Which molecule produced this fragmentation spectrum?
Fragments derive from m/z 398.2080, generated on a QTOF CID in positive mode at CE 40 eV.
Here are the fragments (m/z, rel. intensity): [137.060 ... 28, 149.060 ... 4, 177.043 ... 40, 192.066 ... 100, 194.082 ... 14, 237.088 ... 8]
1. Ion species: [M+H]+
2. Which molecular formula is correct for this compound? C22H27N3O4
3. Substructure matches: amide, methoxy, urea, benzene ring
4. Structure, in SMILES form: COc1cc(CNC(=O)N2CC(C)(C)C2c2ccccc2)ccc1OCC(N)=O
5. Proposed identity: N-{[4-(carbamoylmethoxy)-3-methoxyphenyl]methyl}-3,3-dimethyl-2-phenylazetidine-1-carboxamide
